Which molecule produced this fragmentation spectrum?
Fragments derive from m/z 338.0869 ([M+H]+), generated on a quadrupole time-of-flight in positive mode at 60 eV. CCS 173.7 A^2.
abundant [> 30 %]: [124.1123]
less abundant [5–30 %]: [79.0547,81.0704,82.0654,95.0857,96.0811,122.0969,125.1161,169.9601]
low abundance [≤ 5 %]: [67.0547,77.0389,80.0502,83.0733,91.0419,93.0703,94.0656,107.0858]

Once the [M+H]+ adduct is accounted for, M = 338.0869 - 1.0073 = 337.0796 Da.
Elemental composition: C15H20BrN3O, +1.9 ppm, RDBE 7.
MS2 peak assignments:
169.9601 C6H5BrN+, loss of C9H16N2O
124.1123 C8H14N+, loss of C7H7BrN2O
122.0969 C8H12N+, loss of C7H9BrN2O
95.0857 C7H11+, loss of C8H10BrN3O
82.0654 C5H8N+, loss of C10H13BrN2O
81.0704 C6H9+, loss of C9H12BrN3O
79.0547 C6H7+, loss of C9H14BrN3O
Taken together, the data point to O=C(NCc1ncccc1Br)C12CCCCC1NCC2 (C15H20BrN3O).
